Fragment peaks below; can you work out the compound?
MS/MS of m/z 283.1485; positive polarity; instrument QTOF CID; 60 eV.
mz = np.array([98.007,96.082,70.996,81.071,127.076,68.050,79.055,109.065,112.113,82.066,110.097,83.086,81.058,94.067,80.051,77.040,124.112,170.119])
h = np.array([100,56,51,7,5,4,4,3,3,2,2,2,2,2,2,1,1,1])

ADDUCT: [M+H]+
NEUTRAL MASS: 282.1402
PRECURSOR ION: C14H23N2O2S+
FORMULA: C14H22N2O2S
SMILES: C(C)OC(=O)C1(C(C)C)CCN(Cc2cscn2)C1
